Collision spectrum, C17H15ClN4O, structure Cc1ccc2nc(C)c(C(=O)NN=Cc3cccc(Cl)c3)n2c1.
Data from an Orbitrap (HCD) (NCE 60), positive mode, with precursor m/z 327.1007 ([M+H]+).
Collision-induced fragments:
147.0914 (100) 110.0599 (55) 146.0836 (48) 172.0867 (26) 188.0816 (25)
133.0759 (21) 93.0572 (19) 145.0758 (18)
